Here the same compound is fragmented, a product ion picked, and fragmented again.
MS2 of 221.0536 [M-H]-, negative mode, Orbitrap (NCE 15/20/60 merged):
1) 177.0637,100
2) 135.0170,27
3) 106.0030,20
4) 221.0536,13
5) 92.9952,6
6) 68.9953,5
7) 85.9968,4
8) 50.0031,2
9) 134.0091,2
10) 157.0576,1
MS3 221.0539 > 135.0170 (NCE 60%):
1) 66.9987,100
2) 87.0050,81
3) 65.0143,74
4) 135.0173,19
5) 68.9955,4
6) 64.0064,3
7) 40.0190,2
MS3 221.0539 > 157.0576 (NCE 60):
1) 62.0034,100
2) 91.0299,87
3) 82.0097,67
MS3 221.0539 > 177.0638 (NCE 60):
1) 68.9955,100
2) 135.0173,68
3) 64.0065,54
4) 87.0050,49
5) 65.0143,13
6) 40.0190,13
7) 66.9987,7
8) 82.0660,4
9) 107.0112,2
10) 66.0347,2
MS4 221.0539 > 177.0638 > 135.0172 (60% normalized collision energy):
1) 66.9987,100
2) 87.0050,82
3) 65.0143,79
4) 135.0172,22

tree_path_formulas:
C8H8F3N2O2- -(C4H6O2)-> C4H2F3N2-
C8H8F3N2O2- -(CHFO2)-> C7H7F2N2-
C8H8F3N2O2- -(CO2)-> C7H8F3N2- -(C3H6)-> C4H2F3N2-
Question: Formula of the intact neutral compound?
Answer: C8H9F3N2O2
Question: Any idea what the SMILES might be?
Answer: CC(C)n1ncc(C(=O)O)c1C(F)(F)F
